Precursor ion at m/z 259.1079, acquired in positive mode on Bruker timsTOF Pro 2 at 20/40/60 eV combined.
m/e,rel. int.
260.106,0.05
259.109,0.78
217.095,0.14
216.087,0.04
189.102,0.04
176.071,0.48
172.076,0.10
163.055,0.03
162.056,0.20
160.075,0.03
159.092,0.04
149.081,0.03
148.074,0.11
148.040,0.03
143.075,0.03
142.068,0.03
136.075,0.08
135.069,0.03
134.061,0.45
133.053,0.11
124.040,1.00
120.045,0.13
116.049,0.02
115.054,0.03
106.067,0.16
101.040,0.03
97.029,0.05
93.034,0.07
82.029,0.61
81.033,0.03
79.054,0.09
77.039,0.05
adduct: [M+H]+
formula: C14H14N2O3
smiles: Cc1noc(C)c1C(=O)N1CCOc2ccccc21
